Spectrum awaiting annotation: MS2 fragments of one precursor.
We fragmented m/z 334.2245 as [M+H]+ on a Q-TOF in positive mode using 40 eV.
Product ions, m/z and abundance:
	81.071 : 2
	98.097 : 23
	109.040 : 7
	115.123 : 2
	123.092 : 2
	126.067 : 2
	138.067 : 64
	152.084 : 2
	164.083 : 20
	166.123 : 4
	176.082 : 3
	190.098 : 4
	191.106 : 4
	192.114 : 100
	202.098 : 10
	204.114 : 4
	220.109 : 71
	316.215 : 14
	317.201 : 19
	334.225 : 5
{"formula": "C17H27N5O2", "smiles": "COc1ccnc(N2CCC(C(=O)N3CCCCC3CN)CC2)n1"}
